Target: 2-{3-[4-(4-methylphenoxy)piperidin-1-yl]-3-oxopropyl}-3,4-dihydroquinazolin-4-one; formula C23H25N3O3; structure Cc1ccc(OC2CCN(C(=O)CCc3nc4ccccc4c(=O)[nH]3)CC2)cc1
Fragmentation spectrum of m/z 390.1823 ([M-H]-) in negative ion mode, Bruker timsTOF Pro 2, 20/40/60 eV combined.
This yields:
Mass,int,ion
107.0502,0.22,C7H7O-
171.0569,1.00,C10H7N2O-
199.0519,0.73,C11H7N2O2-
282.1255,0.06,C16H16N3O2-
390.1832,0.83,C23H24N3O3-
CCS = 200.1
